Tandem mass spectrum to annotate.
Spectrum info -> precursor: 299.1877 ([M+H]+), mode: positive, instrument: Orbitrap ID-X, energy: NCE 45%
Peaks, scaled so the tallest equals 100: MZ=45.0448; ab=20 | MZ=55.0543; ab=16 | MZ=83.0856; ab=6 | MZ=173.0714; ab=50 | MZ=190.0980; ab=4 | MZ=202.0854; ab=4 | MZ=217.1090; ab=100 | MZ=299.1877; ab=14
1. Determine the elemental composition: C17H22N4O
2. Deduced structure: COc1ccc(Nc2cc(NC3CCCCC3)ncn2)cc1
3. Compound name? VUT-MK142
